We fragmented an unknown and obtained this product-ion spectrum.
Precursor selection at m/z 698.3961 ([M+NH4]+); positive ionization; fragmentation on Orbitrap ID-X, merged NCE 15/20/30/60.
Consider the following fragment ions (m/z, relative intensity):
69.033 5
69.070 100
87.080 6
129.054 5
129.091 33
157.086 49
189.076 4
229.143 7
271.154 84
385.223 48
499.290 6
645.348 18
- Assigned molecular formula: C32H56O15
- Please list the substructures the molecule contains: ester, alcohol
- What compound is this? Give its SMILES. CCC(C)C(OC(C)=O)C(=O)OC(C(=O)OC(C(=O)OC(C(=O)OCC(O)C(O)C(O)C(O)CO)C(C)CC)C(C)CC)C(C)CC
